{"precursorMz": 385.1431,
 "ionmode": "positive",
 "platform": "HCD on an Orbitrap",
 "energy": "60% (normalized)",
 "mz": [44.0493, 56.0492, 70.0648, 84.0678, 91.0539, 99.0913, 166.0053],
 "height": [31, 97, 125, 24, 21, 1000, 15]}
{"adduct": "[M+H]+", "candidate_formulas": "C23H22F2OS (-0.3 ppm), C10H24N8O4S2 (-1.0 ppm), C20H21ClN4O2 (+1.4 ppm), C12H19F3N6O5 (-2.8 ppm), C12H25ClN6O4S (+3.0 ppm); 64 CHNOPSFCl formulas within 5 ppm", "formula": "C20H21ClN4O2", "smiles": "O=C(NCc1ccccc1)N1CCN(Cc2nc3cc(Cl)ccc3o2)CC1"}
